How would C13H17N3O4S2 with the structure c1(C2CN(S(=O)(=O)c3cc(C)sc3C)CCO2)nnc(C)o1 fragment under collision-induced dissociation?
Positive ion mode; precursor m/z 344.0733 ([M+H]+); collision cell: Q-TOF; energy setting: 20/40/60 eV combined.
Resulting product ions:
#Ion m/z | Abundance | Annotation
67.055 | 124 | 
70.995 | 53 | 
77.039 | 188 | 
78.046 | 92 | 
111.027 | 829 | C6H7S+
127.022 | 290 | 
152.082 | 96 | C7H10N3O+
168.077 | 96 | C7H10N3O2+
174.989 | 722 | C6H7O2S2+
176.985 | 69 | 
232.040 | 179 | C7H10N3O4S+
344.074 | 999 | C13H18N3O4S2+
CCS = 172.2
